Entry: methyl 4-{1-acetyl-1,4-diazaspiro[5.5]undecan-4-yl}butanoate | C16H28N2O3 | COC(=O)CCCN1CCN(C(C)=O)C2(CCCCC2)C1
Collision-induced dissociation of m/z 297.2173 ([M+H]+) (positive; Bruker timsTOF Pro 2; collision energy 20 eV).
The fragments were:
STRONG: 212.165 297.218. MEDIUM: 86.061 101.060 203.140. WEAK: 171.114 185.129 186.113.
Collision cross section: 169.6
